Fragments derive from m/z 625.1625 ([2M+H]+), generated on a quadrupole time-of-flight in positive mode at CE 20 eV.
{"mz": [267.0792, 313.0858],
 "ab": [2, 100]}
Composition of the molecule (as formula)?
C13H16N2O5S
Putative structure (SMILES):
NS(=O)(=O)c1ccc(C(=O)N2CCCC2C(=O)O)cc1C
Which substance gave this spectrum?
(2R)-1-(3-methyl-4-sulfamoylbenzoyl)pyrrolidine-2-carboxylic acid
